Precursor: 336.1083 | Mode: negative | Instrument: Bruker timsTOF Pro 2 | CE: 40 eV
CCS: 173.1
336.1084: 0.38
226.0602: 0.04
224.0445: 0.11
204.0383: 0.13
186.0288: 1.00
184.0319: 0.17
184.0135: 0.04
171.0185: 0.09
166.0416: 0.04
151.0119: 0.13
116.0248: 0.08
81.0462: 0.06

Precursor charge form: [M-H]-. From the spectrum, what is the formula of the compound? C15H14F3N5O. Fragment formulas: 226.0602 C10H7F3N3-; 224.0445 C10H5F3N3-; 204.0383 C10H4F2N3-; 186.0288 C7H3F3N3-; 171.0185 C7H2F3N2-; 151.0119 C7HF2N2-; 116.0248 C6H2N3-; 81.0462 C4H5N2-. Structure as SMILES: Cn1cc(C2OCCC2Nc2nc(C(F)(F)F)ccc2C#N)cn1.
